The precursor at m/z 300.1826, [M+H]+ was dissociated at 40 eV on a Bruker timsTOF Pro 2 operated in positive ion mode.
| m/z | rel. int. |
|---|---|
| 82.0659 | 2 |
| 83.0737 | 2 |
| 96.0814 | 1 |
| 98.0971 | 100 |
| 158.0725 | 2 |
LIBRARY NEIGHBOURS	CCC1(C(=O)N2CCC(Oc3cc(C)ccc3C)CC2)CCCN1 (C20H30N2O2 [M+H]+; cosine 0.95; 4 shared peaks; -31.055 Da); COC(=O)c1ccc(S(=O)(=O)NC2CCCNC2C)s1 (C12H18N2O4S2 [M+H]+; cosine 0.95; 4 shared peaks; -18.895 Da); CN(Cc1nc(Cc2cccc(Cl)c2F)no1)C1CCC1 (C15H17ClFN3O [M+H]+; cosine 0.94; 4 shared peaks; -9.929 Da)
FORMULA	C16H21N5O
SMILES	CCC1(C(=O)NCc2cccc(-n3cncn3)c2)CCCN1
